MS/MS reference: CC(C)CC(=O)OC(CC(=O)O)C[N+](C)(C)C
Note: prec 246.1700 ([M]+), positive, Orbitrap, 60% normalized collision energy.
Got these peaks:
Tall: 85.0280 [C4H5O2+]
Medium: 60.0805 [C3H10N+],57.0697 [C4H9+],57.0333 [C3H5O+]
